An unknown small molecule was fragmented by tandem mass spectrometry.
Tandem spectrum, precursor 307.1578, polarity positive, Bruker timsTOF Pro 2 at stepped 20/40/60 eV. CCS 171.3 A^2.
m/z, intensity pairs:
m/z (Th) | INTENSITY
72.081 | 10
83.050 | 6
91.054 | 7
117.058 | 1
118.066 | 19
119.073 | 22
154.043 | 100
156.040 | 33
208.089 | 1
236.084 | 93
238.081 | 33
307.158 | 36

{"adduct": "[M+H]+", "formula": "C17H23ClN2O", "smiles": "c1cccc(C(CNC(=O)C2CCC2)N2CCCC2)c1Cl", "name": "N-[2-(2-chlorophenyl)-2-(pyrrolidin-1-yl)ethyl]cyclobutanecarboxamide"}
